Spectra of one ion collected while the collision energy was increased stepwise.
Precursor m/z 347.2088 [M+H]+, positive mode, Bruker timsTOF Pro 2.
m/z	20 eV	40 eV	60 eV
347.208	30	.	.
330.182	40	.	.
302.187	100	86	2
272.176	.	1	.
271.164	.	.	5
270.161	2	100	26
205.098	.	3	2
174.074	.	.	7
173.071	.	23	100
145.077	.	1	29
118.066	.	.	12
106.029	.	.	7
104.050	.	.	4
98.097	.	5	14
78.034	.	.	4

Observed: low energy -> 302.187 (C17H24N3O2+) base peak; high energy -> 173.071 (C10H9N2O+) base peak.
fragments: 330.182 C18H24N3O3+, 302.187 C17H24N3O2+, 270.161 C16H20N3O+, 173.071 C10H9N2O+, 145.077 C9H9N2+, 98.097 C6H12N+
formula: C18H26N4O3
smiles: COC1CC(C(N)=O)N(c2ccc(C(=O)N3CCC(C)CC3)cn2)C1
